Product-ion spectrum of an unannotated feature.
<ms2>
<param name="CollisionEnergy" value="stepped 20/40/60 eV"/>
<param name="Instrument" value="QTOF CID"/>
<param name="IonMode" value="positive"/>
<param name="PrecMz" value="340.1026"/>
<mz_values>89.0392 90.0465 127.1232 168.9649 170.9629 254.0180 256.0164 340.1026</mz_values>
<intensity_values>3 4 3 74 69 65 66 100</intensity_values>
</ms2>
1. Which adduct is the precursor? [M+H]+
2. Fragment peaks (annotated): 254.0180 C11H13BrNO+; 168.9649 C7H6Br+; 90.0465 C7H6+
3. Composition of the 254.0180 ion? C11H13BrNO+
4. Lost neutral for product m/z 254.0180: C4H10N2
5. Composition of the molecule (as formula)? C15H22BrN3O
6. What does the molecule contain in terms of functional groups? amide; secondary amine; tertiary amine; benzene ring; piperazine; aryl bromide
7. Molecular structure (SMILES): O=C(Cc1ccccc1Br)NCCCN1CCNCC1
8. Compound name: 2-(2-bromophenyl)-N-[3-(piperazin-1-yl)propyl]acetamide
